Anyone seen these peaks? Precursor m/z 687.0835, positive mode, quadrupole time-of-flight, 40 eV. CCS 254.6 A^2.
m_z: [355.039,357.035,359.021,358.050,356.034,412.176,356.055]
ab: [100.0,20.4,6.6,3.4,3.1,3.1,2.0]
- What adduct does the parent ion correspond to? [2M+Na]+
- Formula: C14H17ClO5S
